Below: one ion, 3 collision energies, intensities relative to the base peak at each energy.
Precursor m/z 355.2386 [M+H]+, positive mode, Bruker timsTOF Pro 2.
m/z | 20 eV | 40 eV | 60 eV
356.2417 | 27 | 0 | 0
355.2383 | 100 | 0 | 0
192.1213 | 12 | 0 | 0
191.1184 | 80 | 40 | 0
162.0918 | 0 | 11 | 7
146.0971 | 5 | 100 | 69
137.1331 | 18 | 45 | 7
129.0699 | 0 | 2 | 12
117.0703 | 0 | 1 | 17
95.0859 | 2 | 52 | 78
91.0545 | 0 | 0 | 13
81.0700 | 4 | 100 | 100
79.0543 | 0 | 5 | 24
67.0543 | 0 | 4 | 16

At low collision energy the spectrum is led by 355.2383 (C22H31N2O2+); at high energy, 81.0700 (C6H9+) takes over.
{"formula": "C22H30N2O2", "smiles": "NC(=O)C1(c2ccccc2)CCN(C(=O)C2CCCC3CCCCC32)C1"}
